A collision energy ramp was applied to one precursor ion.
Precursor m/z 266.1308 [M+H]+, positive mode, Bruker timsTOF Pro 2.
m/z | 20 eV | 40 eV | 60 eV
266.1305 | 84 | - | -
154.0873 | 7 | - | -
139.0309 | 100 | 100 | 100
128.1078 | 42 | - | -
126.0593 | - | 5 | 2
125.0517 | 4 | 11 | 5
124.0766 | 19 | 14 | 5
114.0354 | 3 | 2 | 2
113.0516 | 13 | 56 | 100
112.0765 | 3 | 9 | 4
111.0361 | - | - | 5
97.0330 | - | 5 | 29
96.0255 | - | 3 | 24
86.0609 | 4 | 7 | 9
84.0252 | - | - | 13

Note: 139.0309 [C6H4FN2O+] is the top peak at low CE, replaced by 113.0516 [C5H6FN2+] once the energy is high.
Product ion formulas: 139.0309 C6H4FN2O+, 128.1078 C7H14NO+, 113.0516 C5H6FN2+, 97.0330 C5H4FN+, 96.0255 C5H3FN+. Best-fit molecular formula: C13H16FN3O2. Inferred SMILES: O=C(Nc1ccncc1F)N1CCOCC1C1CC1.
